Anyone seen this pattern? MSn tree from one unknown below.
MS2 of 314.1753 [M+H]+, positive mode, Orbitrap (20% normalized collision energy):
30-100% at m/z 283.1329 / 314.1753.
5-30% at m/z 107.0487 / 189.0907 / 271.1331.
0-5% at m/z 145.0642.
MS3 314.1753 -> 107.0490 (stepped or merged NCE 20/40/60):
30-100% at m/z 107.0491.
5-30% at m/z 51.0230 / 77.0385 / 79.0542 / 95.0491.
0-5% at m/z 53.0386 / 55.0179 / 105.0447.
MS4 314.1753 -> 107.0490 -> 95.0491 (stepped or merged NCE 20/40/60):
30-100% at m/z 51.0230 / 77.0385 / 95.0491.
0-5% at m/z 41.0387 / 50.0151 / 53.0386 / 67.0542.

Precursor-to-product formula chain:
C19H24NO3+ -(C12H17NO2)-> C7H7O+ -(C)-> C6H7O+
Q: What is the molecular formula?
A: C19H23NO3
Q: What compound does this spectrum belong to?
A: Armepavine
Q: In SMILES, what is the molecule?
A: COc1cc2c(cc1OC)C(Cc1ccc(O)cc1)N(C)CC2
